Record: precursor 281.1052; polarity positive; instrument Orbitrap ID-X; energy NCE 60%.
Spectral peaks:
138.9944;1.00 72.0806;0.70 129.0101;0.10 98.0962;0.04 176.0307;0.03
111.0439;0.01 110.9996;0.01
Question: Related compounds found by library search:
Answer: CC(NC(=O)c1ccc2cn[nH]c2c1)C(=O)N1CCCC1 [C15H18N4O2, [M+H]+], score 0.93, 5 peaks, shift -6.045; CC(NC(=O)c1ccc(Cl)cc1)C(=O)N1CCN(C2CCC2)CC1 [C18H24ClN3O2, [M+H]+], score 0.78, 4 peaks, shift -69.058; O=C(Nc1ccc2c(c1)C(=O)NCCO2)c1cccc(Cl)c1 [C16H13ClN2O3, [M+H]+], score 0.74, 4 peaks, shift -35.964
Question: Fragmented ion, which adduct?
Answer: [M+H]+
Question: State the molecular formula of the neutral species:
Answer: C14H17ClN2O2
Question: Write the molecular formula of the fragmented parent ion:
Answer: C14H18ClN2O2+
Question: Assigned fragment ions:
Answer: 138.9944 C7H4ClO+; 98.0962 C6H12N+; 72.0806 C4H10N+
Question: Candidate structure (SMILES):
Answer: CC(NC(=O)c1ccc(Cl)cc1)C(=O)N1CCCC1
